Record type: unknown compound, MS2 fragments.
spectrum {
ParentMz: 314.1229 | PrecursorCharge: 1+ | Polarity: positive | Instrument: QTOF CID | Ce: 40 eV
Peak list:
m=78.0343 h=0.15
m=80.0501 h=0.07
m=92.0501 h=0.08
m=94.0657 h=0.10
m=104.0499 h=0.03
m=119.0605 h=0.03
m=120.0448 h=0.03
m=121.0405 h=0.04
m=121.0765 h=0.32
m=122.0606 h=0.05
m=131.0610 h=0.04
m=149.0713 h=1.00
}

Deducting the [M+H]+ adduct from the precursor gives 314.1229 - 1.0073 = 313.1156 Da.
37 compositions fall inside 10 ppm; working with C13H14F3N5O (+1.8 ppm; RDBE 8).
Top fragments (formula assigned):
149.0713 C8H9N2O+, loss of C5H6F3N3
121.0765 C7H9N2+, loss of C6H6F3N3O
121.0405 C6H5N2O+, loss of C7H10F3N3
119.0605 C7H7N2+, loss of C6H8F3N3O
104.0499 C7H6N+, loss of C6H9F3N4O
78.0343 C5H4N+, loss of C8H11F3N4O
The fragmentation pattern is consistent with CN(C)c1ncccc1C(=O)Nc1cnn(CC(F)(F)F)c1, formula C13H14F3N5O.
